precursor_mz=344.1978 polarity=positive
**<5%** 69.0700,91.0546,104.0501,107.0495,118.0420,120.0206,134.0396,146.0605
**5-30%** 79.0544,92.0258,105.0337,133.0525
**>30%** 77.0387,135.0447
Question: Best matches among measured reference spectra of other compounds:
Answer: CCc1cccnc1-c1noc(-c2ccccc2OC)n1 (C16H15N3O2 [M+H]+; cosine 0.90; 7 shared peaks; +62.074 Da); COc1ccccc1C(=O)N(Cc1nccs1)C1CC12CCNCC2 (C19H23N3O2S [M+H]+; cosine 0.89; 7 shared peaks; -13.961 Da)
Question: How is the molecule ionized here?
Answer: [M+H]+
Question: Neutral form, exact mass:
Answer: 343.1896
Question: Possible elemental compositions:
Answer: C19H25N3O3 (+2.7 ppm), C17H27F2N3S (+3.3 ppm), C15H29F3NO2P (+5.0 ppm), C12H30N3O6P (+9.6 ppm); 40 CHNOPSFCl formulas within 10 ppm
Question: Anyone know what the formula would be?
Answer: C19H25N3O3
Question: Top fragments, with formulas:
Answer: 105.0337 C7H5O+; 92.0258 C4H2N3+; 77.0387 C6H5+
Question: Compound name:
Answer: N-(3,5-dimethylcyclohexyl)-2-[5-(2-methoxyphenyl)-1,3,4-oxadiazol-2-yl]acetamide
Question: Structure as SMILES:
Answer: COc1ccccc1-c1nnc(CC(=O)NC2CC(C)CC(C)C2)o1
Question: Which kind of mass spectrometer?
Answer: Bruker timsTOF Pro 2
Question: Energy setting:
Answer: 60 eV
Question: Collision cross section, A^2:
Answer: 194.3
